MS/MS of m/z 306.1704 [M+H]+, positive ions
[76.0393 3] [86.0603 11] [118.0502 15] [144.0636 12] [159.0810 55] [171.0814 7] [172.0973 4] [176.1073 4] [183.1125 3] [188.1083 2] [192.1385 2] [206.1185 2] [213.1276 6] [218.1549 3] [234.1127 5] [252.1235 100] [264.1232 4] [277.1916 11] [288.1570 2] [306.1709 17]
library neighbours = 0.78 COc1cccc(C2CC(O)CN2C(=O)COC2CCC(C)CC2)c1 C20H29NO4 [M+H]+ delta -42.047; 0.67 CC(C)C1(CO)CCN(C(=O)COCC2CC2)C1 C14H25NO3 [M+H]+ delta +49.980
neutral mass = 305.1627
formula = C17H23NO4
smiles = COc1cccc(C2CC(O)CN2C(=O)COCC2CC2)c1
instrument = Bruker timsTOF Pro 2
collision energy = 20 eV
ccs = 171.7
